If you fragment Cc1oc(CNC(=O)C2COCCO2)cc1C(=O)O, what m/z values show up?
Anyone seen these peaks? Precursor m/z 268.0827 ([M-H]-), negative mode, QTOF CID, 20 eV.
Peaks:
(110.060,100) <C6H8NO->, (130.050,8) <C5H8NO3->, (152.071,7) <C8H10NO2->, (162.056,13) <C9H8NO2->, (164.036,9) <C8H6NO3->, (180.067,11) <C9H10NO3->, (224.092,16) <C11H14NO4->, (268.082,40) <C12H14NO6->
Collision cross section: 174.7
